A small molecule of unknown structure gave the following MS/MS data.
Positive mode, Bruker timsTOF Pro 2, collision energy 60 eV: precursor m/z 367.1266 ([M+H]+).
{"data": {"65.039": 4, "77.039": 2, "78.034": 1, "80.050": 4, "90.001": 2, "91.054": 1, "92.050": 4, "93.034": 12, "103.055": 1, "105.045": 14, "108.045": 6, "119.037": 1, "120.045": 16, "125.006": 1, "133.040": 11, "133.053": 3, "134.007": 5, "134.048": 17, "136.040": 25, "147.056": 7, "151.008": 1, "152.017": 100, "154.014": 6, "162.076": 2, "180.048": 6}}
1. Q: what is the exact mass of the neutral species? 366.1184
2. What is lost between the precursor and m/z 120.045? C9H17N3OS2
3. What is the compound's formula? C16H22N4O2S2
4. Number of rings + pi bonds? 8
5. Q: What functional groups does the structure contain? amide, aniline nitrogen, thioether, benzene ring
6. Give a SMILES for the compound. CCOc1ccccc1Nc1nnc(SCC(=O)NC(C)(C)C)s1
